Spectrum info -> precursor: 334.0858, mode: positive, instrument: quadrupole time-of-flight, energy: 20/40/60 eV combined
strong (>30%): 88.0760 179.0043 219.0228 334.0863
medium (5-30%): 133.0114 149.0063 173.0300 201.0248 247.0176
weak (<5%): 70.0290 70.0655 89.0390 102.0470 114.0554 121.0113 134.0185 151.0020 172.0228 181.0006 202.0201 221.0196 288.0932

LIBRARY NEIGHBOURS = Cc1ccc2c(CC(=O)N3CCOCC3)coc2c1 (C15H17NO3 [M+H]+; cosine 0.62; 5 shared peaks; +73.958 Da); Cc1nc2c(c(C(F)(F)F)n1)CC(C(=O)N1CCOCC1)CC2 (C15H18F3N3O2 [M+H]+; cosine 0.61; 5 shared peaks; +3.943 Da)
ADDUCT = [M+H]+
NEUTRAL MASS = 333.0783
CANDIDATE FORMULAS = C15H15N3O4S (+0.6 ppm), C18H11F4NO (+2.5 ppm), C10H10F3N7O3 (-3.6 ppm); 77 CHNOPSFCl formulas within 10 ppm
FORMULA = C15H15N3O4S
SMILES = O=C(Cc1nc(-c2ccc([N+](=O)[O-])cc2)cs1)N1CCOCC1
